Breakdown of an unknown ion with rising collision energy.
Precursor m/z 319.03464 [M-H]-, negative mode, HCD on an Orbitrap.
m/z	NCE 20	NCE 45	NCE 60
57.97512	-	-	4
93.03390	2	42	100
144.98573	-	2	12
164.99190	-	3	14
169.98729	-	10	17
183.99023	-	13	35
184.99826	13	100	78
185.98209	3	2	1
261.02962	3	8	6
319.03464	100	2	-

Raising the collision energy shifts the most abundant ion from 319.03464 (C15H9F2N2O2S-) to 93.03390 (C6H5O-).
- Write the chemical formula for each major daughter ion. 184.99826 C7H3F2N2S-; 183.99023 C7H2F2N2S-; 169.98729 C7H2F2NS-; 164.99190 C7H2FN2S-; 144.98573 C7HN2S-; 93.03390 C6H5O-
- What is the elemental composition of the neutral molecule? C15H10F2N2O2S
- What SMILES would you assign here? O=C(COc1ccccc1)Nc1nc2c(F)cc(F)cc2s1
